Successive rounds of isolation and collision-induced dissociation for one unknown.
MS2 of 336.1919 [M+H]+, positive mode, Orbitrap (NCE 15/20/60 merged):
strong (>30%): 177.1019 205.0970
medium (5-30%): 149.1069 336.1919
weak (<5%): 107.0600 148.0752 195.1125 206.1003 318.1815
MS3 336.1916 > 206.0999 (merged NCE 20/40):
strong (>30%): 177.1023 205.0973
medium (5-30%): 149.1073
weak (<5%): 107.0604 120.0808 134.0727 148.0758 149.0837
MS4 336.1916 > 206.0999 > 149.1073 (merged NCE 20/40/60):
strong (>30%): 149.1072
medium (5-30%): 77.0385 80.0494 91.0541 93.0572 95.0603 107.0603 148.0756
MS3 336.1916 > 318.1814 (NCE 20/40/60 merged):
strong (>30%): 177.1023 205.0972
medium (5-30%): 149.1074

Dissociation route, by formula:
C17H26N3O4+ -(H2O)-> C17H24N3O3+
Composition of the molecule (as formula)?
C17H25N3O4
What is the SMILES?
CC(C)CC(NC(=O)Cn1nc2c(cc1=O)CCCCC2)C(=O)O
